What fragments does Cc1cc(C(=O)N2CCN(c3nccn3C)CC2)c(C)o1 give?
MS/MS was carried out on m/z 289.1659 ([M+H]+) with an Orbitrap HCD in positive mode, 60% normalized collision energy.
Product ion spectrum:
43.0177(7), 53.0383(6) (C4H5+), 81.0331(16) (C5H5O+), 123.0436(100) (C7H7O2+)
